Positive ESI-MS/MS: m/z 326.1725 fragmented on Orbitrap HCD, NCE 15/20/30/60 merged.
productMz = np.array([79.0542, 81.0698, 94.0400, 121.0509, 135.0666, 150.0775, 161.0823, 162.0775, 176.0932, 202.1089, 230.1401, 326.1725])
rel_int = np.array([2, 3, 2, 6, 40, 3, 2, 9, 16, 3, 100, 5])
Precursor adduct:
[M+H]+
Formula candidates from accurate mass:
C16H19N7O (+0.4 ppm), C18H22F3NO (-0.4 ppm), C15H32ClNS2 (-3.8 ppm), C15H23N3O5 (+4.5 ppm); 17 CHNOPSFCl formulas within 5 ppm
Q: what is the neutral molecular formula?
C16H19N7O
Neutral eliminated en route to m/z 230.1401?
C4H4N2O
Does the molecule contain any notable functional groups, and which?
piperidine, pyrimidine
What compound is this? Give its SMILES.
Cc1nnc2c(N3CCCC(COc4ncccn4)C3)nccn12
